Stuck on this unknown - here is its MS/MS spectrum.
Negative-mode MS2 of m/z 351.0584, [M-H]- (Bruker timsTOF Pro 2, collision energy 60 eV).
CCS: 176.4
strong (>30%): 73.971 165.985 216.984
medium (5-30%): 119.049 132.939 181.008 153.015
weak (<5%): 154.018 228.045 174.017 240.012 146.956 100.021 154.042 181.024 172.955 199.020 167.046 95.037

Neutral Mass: 352.0648
Precursor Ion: C16H16ClN2O3S-
Fragments: 216.984 C7H6ClN2O2S-; 165.985 C6H2N2O2S-; 132.939 C3ClNOS-
Formula: C16H17ClN2O3S
Rdbe: 9
Groups: amide, methoxy, benzene ring, aryl chloride
Smiles: COc1cccc(C2CC(N(C)C(=O)c3snc(O)c3Cl)C2)c1
